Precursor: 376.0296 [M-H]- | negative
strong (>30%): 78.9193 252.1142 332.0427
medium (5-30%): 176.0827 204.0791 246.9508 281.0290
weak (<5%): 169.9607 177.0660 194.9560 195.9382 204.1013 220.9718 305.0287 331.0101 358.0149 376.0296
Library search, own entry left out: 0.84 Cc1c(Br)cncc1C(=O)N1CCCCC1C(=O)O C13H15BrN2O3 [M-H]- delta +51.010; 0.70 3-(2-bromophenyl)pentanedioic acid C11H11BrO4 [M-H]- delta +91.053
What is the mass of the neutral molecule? 377.0375
Anyone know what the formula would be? C16H16BrN3O3
Note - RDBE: 10
Best-matching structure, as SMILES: O=C(O)C1CCCCN1C(=O)c1cn(-c2ccc(Br)cc2)cn1
Compound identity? 1-[1-(4-bromophenyl)-1H-imidazole-4-carbonyl]piperidine-2-carboxylic acid
MS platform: Bruker timsTOF Pro 2
Which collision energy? 40 eV
CCS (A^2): 184.4
